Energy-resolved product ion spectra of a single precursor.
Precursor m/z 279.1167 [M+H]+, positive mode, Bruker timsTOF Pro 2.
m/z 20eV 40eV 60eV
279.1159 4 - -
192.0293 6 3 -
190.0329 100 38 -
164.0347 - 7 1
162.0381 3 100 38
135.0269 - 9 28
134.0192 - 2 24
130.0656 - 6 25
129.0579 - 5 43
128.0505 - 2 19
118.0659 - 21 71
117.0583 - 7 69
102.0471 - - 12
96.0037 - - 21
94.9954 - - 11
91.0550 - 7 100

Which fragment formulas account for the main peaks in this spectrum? 190.0329 C10H8NOS+; 162.0381 C9H8NS+; 96.0037 C5H4S+; 94.9954 C5H3S+
Best-fit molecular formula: C14H18N2O2S
Identify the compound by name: N-(4-hydroxybutan-2-yl)-5-methyl-2-(1H-pyrrol-1-yl)thiophene-3-carboxamide
Translate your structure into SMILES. Cc1cc(C(=O)NC(C)CCO)c(-n2cccc2)s1
